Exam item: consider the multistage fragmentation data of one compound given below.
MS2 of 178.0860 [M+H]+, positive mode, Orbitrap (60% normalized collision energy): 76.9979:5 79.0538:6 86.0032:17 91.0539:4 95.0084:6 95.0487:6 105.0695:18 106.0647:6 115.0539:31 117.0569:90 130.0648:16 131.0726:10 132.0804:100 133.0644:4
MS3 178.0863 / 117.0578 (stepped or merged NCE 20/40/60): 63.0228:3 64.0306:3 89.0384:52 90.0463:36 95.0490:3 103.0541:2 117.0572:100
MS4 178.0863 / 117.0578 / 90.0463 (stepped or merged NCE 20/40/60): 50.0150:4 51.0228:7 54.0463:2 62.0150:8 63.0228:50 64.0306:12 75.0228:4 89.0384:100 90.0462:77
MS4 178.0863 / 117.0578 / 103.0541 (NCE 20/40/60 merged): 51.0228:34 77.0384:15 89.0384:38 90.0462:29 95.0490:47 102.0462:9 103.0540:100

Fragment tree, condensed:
C10H12NO2+, minus C2H5O2 gives C8H7N+, minus CHN gives C7H6+
C10H12NO2+, minus C2H5O2 gives C8H7N+, minus N gives C8H7+
{"formula": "C10H11NO2", "smiles": "O=C(O)C1CCNc2ccccc21"}
